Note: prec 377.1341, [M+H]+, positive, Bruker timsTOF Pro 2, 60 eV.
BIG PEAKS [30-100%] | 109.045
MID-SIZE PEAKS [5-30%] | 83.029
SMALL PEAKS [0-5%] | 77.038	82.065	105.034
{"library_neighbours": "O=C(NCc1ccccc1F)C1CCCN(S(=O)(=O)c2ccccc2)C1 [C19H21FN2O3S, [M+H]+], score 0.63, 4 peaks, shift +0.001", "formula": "C19H21FN2O3S", "precursor_ion": "C19H22FN2O3S+", "fragments": "109.045 C7H6F+; 105.034 C7H5O+", "groups": "amide; sulfonamide; benzene ring; piperidine; aryl fluoride", "smiles": "O=C(NC1CCN(S(=O)(=O)Cc2ccc(F)cc2)CC1)c1ccccc1"}
